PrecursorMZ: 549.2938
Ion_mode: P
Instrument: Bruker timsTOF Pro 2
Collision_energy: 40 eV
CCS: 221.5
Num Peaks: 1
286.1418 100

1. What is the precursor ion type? [2M+Na]+
2. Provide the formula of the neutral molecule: C15H21NO3
